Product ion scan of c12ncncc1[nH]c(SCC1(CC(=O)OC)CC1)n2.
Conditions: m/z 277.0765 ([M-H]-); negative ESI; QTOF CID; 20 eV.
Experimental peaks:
119.0361 3
150.0007 10
151.0080 95
165.0231 3
185.0836 3
211.0624 4
217.0553 3
245.0505 74
277.0765 100
CCS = 162.2
